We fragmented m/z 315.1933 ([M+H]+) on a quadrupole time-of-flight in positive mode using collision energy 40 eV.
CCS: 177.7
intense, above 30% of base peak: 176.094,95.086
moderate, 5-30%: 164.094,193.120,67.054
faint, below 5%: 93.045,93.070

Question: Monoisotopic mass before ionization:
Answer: 314.1855
Question: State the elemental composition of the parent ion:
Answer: C16H23N6O+
Question: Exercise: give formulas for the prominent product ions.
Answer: 176.094 C8H10N5+, 164.094 C7H10N5+, 95.086 C7H11+
Question: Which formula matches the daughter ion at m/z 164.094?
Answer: C7H10N5+
Question: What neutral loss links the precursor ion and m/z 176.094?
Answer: C8H13NO
Question: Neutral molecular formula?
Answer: C16H22N6O
Question: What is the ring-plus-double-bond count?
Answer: 9
Question: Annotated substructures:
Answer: amide, aniline nitrogen
Question: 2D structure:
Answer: C(NC(=O)C1(C)CC=CCC1)c1nnc2ccc(N(C)C)nn12
